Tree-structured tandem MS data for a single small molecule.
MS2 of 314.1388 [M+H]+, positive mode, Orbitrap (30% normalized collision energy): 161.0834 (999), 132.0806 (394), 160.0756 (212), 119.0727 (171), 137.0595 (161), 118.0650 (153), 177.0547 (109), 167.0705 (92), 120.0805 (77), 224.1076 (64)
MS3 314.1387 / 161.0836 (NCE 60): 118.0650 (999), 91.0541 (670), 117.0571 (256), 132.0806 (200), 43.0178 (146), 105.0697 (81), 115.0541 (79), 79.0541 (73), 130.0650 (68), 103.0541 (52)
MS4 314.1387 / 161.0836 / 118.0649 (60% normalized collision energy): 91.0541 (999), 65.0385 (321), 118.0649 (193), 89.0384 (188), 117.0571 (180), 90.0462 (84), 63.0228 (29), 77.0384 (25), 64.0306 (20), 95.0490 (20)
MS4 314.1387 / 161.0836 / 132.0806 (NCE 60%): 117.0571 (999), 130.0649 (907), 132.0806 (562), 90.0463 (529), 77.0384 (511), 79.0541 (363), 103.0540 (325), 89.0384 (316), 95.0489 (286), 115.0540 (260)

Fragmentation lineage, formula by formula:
C18H20NO4+, minus C8H9O3 gives C10H11NO+, minus C2H3O gives C8H8N+
C18H20NO4+, minus C8H9O3 gives C10H11NO+, minus CHO gives C9H10N+
{"formula": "C18H19NO4", "name": "1-(2,3-dihydro-1H-indol-1-yl)-2-[4-(hydroxymethyl)-2-methoxyphenoxy]ethanone", "smiles": "COc1cc(CO)ccc1OCC(=O)N1CCc2ccccc21"}
